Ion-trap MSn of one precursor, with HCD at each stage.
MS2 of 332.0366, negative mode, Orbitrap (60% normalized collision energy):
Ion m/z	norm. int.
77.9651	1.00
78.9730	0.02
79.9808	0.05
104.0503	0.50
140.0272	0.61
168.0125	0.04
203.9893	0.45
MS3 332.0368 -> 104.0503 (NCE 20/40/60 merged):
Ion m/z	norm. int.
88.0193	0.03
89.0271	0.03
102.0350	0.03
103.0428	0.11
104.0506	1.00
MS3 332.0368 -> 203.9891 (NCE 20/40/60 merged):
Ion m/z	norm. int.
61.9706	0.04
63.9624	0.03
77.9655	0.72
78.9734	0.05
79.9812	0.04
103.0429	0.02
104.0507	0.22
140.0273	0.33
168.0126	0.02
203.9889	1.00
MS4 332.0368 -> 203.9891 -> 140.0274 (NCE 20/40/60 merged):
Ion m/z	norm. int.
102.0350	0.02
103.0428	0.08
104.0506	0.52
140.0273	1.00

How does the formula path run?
C13H15ClNO5S- -(C6H8O3)-> C7H7ClNO2S-
- Which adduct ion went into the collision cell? [M-H]-
- Which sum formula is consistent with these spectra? C13H16ClNO5S
- Best-matching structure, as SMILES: Cc1ccc(Cl)c(S(=O)(=O)NC2(CC(=O)O)CCOC2)c1
